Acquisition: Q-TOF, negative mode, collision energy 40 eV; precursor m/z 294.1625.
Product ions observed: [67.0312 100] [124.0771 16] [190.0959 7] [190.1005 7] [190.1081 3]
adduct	[M-H]-
neutral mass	295.1696
formula	C15H22FN3O2
smiles	O=C(NC1CCCCC1F)c1ccnn1C1CCOCC1
name	rac-N-[(1R,2R)-2-fluorocyclohexyl]-1-(oxan-4-yl)-1H-pyrazole-5-carboxamide
